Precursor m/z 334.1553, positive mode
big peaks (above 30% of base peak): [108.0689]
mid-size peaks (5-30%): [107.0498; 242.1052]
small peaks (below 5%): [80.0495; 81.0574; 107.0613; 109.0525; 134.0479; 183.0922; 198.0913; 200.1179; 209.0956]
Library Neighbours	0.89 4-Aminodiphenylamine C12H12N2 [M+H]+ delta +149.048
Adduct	[M+H]+
Formula	C20H19N3O2
Smiles	c1(O)cccc(CC(=O)Nc2ccc(NCc3ccccn3)cc2)c1
Instrument	Bruker timsTOF Pro 2
Collision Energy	40 eV
Ccs	192.1
